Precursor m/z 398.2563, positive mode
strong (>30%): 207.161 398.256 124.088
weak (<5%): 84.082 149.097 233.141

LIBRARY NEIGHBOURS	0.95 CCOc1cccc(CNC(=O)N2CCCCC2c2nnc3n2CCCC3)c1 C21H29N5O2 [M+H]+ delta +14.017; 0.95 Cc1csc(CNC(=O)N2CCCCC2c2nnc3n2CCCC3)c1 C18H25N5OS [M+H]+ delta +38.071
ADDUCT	[M+H]+
CANDIDATE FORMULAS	C22H31N5O2 (+3.1 ppm), C14H36ClN9S (-3.2 ppm), C17H40N3O3PS (-9.5 ppm); 38 CHNOPSFCl formulas within 10 ppm
FORMULA	C22H31N5O2
PRECURSOR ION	C22H32N5O2+
FRAGMENTS	207.161 C11H19N4+; 124.088 C6H10N3+; 84.082 C5H10N+
SMILES	CCOc1cc(C)ccc1CNC(=O)N1CCCCC1c1nnc2n1CCCC2
INSTRUMENT	Bruker timsTOF Pro 2
COLLISION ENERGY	20 eV
